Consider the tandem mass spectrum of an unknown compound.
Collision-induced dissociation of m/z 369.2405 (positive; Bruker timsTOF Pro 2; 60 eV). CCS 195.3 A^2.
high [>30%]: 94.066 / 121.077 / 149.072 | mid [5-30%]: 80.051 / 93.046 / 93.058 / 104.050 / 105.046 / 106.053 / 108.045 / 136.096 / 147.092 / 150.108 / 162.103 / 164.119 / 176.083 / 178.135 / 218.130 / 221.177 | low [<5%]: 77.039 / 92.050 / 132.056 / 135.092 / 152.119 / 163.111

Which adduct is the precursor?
[M+H]+
Monoisotopic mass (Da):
368.2325
Parent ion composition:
C20H29N6O+
Fragment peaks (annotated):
218.130 C12H16N3O+, 178.135 C10H16N3+, 164.119 C9H14N3+, 149.072 C8H9N2O+, 121.077 C7H9N2+, 106.053 C6H6N2+, 93.046 C5H5N2+, 80.051 C5H6N+
What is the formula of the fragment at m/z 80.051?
C5H6N+
Loss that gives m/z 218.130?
C8H13N3
Empirical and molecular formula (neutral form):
C20H28N6O
Total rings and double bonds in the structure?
10
Moieties:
amide; aniline nitrogen; piperazine; pyrazole; pyrimidine
Structure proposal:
Cc1cc(N2CCN(C(=O)c3cn(C)nc3C3CC3)CC2)nc(C(C)C)n1
